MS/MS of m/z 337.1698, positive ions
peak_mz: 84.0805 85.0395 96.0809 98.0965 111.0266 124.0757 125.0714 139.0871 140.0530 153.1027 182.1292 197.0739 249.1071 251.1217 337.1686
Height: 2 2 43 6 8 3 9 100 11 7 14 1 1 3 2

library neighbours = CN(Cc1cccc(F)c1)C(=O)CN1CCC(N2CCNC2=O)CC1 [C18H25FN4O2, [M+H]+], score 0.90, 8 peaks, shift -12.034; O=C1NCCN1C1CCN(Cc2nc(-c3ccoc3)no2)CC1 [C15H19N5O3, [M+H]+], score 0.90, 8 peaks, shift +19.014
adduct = [M+H]+
neutral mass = 336.1620
candidate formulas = C16H24N4O2S (+1.6 ppm), C13H22F6N2O (-3.3 ppm), C21H21FN2O (-3.8 ppm), C10H24ClF3N6O (-8.0 ppm), C14H23F3N4S (+8.8 ppm); 43 CHNOPSFCl formulas within 10 ppm
formula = C16H24N4O2S
diagnostic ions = 84.0805 = tetrahydropyridinium (piperidine type)
smiles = O=C(CN1CCC(N2CCNC2=O)CC1)NCCc1ccsc1
instrument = Bruker timsTOF Pro 2
collision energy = 40 eV
ccs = 180.1
